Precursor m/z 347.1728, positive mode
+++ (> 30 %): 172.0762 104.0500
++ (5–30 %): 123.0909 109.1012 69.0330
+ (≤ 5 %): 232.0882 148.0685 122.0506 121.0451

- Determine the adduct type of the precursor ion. [M+Na]+
- Formulas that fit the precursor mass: C20H24N2O2 (-0.6 ppm), C12H28N4O4S (+1.4 ppm), C12H26ClFN6O (-1.5 ppm), C13H21FN8O (+4.1 ppm), C13H29N2O5P (+6.7 ppm); 27 CHNOPSFCl formulas within 10 ppm
- Deduce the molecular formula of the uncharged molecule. C20H24N2O2
- Which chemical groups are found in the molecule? amide, aniline nitrogen, benzene ring, pyrrolidine
- Suggested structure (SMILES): CCOC(C(=O)NC1CCN(c2ccccc2)C1)c1ccccc1
- Instrument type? Bruker timsTOF Pro 2
- Energy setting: 40 eV
- CCS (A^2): 175.3
